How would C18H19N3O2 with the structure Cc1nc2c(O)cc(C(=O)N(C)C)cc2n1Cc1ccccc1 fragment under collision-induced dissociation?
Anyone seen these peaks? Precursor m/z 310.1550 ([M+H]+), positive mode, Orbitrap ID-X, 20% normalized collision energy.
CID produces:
strong (>30%): 310.1550 [C18H20N3O2+]
medium (5-30%): 72.0439 [C3H6NO+] 91.0537 [C7H7+] 232.1074 [C12H14N3O2+]
weak (<5%): 175.0500 [C9H7N2O2+] 265.0970 [C16H13N2O2+]
